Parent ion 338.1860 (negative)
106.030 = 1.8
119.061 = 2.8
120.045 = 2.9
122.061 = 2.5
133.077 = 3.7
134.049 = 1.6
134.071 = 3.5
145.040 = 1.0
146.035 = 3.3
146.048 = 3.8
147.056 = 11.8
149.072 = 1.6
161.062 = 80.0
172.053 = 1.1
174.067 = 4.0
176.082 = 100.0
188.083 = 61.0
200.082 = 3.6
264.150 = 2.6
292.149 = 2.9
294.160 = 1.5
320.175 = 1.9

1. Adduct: [M-H]-
2. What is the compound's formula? C20H25N3O2
3. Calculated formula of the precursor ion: C20H24N3O2-
4. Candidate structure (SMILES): Cc1cc(C)c(CNc2cc(-c3ccoc3C)nn2CCO)cc1C
5. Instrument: Bruker timsTOF Pro 2
6. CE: 40 eV
7. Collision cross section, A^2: 193.6
